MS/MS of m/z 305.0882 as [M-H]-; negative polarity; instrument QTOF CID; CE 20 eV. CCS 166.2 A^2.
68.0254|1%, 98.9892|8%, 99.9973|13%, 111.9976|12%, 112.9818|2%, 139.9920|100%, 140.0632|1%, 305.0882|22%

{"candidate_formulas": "C9H18F3N2O4P (-0.5 ppm), C14H15FN4OS (+1.4 ppm), C13H20ClFN2OS (-4.6 ppm), C14H18N4S2 (-5.9 ppm), C11H21F3O2S2 (+6.4 ppm); 52 CHNOPSFCl formulas within 10 ppm", "formula": "C14H15FN4OS", "fragments": "139.9920 C4H2N3OS-; 111.9976 C3H2N3S-; 99.9973 C2H2N3S-", "smiles": "O=C(CSc1nnc[nH]1)N(Cc1ccccc1F)C1CC1"}
